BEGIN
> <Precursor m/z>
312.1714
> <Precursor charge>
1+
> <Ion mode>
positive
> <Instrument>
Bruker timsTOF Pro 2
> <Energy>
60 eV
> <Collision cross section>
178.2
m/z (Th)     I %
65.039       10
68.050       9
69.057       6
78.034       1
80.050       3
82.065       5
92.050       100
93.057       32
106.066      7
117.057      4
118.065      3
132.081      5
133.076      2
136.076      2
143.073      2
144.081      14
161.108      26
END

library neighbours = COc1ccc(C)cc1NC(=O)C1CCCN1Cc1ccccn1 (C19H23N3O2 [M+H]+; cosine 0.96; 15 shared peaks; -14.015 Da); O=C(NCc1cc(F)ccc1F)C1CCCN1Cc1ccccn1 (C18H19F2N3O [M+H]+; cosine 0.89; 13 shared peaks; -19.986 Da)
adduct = [M+H]+
candidate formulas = C18H21N3O2 (+2.4 ppm), C16H26NO3P (-2.9 ppm), C12H23F2N3O4 (-4.9 ppm), C10H26ClN7S (-5.7 ppm), C13H27FNO4P (-6.6 ppm); 24 CHNOPSFCl formulas within 10 ppm
formula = C18H21N3O2
fragments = 161.108 C10H13N2+; 93.057 C6H7N+; 92.050 C6H6N+
groups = amide, methoxy, tertiary amine, benzene ring, pyridine, pyrrolidine
smiles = COc1ccc(NC(=O)C2CCCN2Cc2ccccn2)cc1
